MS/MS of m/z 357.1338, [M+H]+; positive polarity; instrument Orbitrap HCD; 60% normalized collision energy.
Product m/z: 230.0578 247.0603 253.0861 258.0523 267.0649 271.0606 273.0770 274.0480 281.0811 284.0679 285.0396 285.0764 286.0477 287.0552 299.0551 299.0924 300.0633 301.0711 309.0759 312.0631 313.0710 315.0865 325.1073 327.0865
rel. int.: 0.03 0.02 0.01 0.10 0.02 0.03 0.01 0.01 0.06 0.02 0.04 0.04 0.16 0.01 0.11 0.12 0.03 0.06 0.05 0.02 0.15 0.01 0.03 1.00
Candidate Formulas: C16H16F4N4O (+1.4 ppm), C20H20O6 (+1.5 ppm), C17H21FO7 (-1.7 ppm), C14H13FN10O (+2.1 ppm), C15H21ClF4N2O (-3.7 ppm); 40 CHNOPSFCl formulas within 5 ppm
Formula: C20H20O6
Fragments: 327.0865 C18H15O6+; 313.0710 C17H13O6+; 286.0477 C15H10O6+
Groups: ketone; phenol; methoxy; benzene ring
Smiles: COC1=C(O)c2c(O)c3c(c4c(C)cc(O)c(c24)C1=O)OC(C)C3(C)C
Name: (+/-)-Deoxyherqueinone
